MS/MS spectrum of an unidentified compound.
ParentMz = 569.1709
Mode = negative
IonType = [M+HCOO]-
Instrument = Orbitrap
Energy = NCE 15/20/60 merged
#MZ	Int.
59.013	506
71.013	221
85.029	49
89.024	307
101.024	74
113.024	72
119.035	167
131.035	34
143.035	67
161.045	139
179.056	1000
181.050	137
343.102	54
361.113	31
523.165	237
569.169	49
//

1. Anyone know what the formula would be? C21H32O15
2. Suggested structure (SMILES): OCC1=CC(O)C2(OC3OC(CO)C(O)C(O)C3O)C=COC(OC3OC(CO)C(O)C(O)C3O)C12
3. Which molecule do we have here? Melittoside
4. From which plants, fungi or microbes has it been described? Rehmannia glutinosa, Volkameria inermis and others
